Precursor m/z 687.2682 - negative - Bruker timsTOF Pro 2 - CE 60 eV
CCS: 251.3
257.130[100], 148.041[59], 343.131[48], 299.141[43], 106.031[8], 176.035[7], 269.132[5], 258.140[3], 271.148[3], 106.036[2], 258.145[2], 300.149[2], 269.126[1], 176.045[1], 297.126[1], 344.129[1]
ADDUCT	[2M-H]-
FORMULA	C18H20N2O5
SMILES	C1CCC2CC(C(=O)O)N(C(=O)c3ccc4c(c3)OCC(=O)N4)C2C1
NAME	1-(3-oxo-3,4-dihydro-2H-1,4-benzoxazine-7-carbonyl)-octahydro-1H-indole-2-carboxylic acid
